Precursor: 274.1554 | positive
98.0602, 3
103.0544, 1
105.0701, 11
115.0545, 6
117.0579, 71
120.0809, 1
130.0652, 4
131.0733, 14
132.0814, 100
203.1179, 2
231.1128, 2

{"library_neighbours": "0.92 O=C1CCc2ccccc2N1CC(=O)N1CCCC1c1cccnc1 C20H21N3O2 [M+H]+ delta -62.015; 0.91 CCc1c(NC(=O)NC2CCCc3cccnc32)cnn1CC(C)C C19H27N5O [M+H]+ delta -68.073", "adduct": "[M+H]+", "neutral_mass": "273.1477", "formula": "C15H19N3O2", "smiles": "CN1CC(C(=O)NCc2ccc3c(c2)CNC3)CC1=O", "instrument": "Bruker timsTOF Pro 2", "collision_energy": "40 eV", "ccs": "156.8"}
